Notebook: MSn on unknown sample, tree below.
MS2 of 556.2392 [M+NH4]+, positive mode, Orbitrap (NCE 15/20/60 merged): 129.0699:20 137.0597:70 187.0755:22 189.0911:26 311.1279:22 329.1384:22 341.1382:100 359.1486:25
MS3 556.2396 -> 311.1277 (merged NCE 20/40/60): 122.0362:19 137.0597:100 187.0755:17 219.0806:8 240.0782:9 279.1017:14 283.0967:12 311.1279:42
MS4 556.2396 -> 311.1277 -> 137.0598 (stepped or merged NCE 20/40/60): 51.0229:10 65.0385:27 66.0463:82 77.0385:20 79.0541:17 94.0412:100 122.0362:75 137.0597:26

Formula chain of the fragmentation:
C26H38NO12+ -(C7H19NO8)-> C19H19O4+ -(C11H10O2)-> C8H9O2+
Give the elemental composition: C26H34O12
Give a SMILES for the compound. COc1cc(C(O)C2COC(c3ccc(OC4OC(CO)C(O)C(O)C4O)c(OC)c3)C2CO)ccc1O
Record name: challenge-125
